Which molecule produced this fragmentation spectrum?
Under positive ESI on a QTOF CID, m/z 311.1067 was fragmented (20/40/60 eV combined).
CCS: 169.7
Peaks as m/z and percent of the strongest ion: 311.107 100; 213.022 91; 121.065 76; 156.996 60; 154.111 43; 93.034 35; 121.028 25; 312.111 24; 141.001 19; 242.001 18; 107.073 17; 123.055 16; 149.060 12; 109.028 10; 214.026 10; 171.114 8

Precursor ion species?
[M+H]+
Molecular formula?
C14H18N2O4S
Which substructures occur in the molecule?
phenol; benzene ring
Q: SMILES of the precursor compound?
CC(c1nc(C(C)(C)C)no1)S(=O)(=O)c1ccc(O)cc1
